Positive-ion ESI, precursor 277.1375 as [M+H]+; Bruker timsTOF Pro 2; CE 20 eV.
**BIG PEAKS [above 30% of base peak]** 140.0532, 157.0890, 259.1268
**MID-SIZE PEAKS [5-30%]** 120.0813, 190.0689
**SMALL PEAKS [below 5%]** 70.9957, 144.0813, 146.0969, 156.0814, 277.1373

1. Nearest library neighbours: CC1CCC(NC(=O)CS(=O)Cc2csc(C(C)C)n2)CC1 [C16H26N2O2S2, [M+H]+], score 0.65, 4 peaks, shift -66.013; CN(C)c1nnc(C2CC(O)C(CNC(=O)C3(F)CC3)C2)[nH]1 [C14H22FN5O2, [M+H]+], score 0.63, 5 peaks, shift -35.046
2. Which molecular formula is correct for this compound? C15H20N2OS
3. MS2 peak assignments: 259.1268 C15H19N2S+; 140.0532 C7H10NS+; 120.0813 C8H10N+
4. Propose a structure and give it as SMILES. Cc1ccc(CO)cc1NCc1csc(C(C)C)n1
